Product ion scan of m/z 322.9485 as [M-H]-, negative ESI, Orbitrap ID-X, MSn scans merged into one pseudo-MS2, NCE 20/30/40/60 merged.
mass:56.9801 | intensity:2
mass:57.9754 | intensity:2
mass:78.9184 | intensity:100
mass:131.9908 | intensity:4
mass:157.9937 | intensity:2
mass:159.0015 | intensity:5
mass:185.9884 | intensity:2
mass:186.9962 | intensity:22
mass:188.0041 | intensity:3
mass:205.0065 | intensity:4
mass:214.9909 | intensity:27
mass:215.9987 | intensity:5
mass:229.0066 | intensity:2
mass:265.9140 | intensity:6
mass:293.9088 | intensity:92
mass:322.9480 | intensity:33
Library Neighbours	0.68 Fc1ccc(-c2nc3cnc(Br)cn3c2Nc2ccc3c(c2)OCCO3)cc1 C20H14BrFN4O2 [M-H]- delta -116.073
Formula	C12H9BrN2O2S
Precursor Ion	C12H8BrN2O2S-
Diagnostic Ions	78.9184 = bromide
Groups	benzene ring; thiophene; pyrimidine; aryl bromide
Smiles	CCOc1c(Br)ccc2c1sc1nc[nH]c(=O)c12
Name	7-bromo-8-ethoxy[1]benzothieno[2,3-d]pyrimidin-4(3H)-one
